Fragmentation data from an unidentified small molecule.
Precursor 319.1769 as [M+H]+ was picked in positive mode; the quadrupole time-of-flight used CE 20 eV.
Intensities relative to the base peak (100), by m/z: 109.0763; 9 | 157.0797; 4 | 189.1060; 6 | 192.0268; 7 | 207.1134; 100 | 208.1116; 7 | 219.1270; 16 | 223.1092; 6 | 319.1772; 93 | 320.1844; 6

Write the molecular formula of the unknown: C16H22N4O3. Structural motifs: amide, lactam, pyrazole. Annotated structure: Cn1cc(C2OCCCC2C(=O)N2CC(=O)N(C3CC3)C2)cn1.
